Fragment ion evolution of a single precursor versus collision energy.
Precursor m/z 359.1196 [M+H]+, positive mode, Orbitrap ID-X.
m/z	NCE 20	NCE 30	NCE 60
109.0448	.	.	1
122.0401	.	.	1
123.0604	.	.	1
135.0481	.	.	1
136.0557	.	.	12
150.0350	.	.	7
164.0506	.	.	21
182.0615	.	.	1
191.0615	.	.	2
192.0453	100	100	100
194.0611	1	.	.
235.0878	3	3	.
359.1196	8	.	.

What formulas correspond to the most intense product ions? 192.0453 C10H7FNO2+; 164.0506 C9H7FNO+; 136.0557 C8H7FN+
Molecular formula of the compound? C19H16F2N2O3
Assigned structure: O=C1CCc2cc(C(=O)N3CCOc4cccc(F)c4C3)c(F)cc2N1
